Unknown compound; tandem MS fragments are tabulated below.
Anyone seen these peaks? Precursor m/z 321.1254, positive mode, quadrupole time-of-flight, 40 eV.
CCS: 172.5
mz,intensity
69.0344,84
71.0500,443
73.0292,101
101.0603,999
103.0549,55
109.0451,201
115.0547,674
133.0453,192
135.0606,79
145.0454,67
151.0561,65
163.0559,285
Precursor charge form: [M+H]+
Mass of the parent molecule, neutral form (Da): 320.1172
Can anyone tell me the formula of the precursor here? C16H18FN2O4+
Main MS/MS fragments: 133.0453 C9H6F+, 115.0547 C9H7+, 109.0451 C7H6F+, 101.0603 C5H9O2+, 71.0500 C4H7O+
Determine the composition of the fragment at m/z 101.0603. C5H9O2+
If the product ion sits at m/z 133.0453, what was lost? C7H12N2O4
Key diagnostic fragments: 109.0451 = fluorobenzyl
Based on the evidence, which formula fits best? C16H17FN2O4
Equivalents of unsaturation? 9
Which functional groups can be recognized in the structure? methoxy, benzene ring, aryl fluoride
Structure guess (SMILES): COC1(c2nnc(C3(Oc4ccccc4F)CC3)o2)CCOC1
